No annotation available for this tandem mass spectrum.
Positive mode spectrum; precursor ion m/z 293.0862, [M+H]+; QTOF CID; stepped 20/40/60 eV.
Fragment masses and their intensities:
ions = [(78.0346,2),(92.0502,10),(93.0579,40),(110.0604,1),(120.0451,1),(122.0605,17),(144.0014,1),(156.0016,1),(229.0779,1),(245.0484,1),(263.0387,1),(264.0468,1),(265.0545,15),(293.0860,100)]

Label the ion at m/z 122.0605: C7H8NO+. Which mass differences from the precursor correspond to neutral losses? C2H4 (ethylene) to 265.0545. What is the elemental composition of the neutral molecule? C15H14ClFN2O. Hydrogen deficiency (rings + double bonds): 9. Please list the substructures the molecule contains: amide, benzene ring, pyridine, aryl fluoride, aryl chloride. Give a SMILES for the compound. CCN(C(=O)c1ccc(C)nc1)c1ccc(Cl)cc1F. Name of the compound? N-(4-chloro-2-fluorophenyl)-N-ethyl-6-methylpyridine-3-carboxamide.
